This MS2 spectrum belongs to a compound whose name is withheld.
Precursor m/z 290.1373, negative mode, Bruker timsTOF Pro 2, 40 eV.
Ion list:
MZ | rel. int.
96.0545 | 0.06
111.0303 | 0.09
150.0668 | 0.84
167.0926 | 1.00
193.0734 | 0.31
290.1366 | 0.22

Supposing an [M-H]- ion, M works out to 290.1373 + 1.0073 = 291.1446 Da.
21 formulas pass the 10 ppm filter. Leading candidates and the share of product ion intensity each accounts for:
C14H20F3NO2 -0.1 ppm, 97%
C12H17N7O2 +0.7 ppm, 97%
C7H20F3N7S -2.5 ppm, 97%
C12H19F6N +8.3 ppm, 84%
Parsimony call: C12H17N7O2 (+0.7 ppm, RDBE 8) beats C14H20F3NO2, which covers the fragments equally but needs more heteroatom kinds.
Key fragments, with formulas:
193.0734 C8H9N4O2-, loss of C4H7N3
167.0926 C7H11N4O-, loss of C5H5N3O
150.0668 C7H8N3O-, loss of C5H8N4O
111.0303 C3H3N4O-, loss of C9H13N3O
It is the C12H17N7O2 compound drawn as CCn1ncc(C(=O)N2CCCCC2c2nc(=O)[nH][nH]2)n1.
